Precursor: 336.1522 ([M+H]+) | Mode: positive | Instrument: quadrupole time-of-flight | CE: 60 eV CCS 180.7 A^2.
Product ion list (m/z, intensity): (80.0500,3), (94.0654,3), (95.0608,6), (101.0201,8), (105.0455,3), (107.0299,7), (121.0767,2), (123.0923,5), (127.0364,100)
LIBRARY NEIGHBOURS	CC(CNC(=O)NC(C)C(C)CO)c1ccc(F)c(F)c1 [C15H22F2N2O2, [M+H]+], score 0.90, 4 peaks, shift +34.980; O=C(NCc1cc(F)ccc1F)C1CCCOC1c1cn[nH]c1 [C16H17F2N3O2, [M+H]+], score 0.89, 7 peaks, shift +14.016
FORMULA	C17H19F2N3O2
GROUPS	amide, benzene ring, pyrazole, aryl fluoride
SMILES	CC1Cc2c(nn(C)c2C(=O)NCc2cc(F)ccc2F)C(C)O1
